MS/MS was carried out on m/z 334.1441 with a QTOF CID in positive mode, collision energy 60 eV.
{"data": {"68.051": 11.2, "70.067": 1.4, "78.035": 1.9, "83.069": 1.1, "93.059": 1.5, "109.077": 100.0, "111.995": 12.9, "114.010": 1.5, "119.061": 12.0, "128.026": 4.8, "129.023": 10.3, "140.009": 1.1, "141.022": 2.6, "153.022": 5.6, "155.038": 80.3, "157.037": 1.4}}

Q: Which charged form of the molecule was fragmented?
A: [M+H]+
Q: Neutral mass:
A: 333.1356
Q: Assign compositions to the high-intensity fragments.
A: 155.038 C7H8ClN2+, 153.022 C7H6ClN2+, 129.023 C5H6ClN2+, 119.061 C7H7N2+, 111.995 C5H3ClN+, 109.077 C6H9N2+, 68.051 C4H6N+
Q: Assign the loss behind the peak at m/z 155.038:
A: C9H13N3O
Q: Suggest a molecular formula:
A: C16H20ClN5O
Q: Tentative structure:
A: Cc1n[nH]c(C)c1CC(=O)N1CCN(c2ncccc2Cl)CC1
